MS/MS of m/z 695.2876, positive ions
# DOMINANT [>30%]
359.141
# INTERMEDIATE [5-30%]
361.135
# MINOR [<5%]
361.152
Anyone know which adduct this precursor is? [2M+Na]+
State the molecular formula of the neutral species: C17H24N2O3S
MS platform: Bruker timsTOF Pro 2
Energy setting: 40 eV
Collision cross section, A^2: 264.4
